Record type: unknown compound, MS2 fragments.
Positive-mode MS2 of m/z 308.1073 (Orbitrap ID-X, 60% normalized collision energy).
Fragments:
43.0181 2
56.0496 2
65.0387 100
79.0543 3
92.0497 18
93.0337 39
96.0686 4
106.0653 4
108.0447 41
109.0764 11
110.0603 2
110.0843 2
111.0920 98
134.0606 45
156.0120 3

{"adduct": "[M+H]+", "formula": "C14H17N3O3S", "smiles": "c1cc(S(=O)(=O)n2cc(C)nc2CC)ccc1NC(C)=O"}
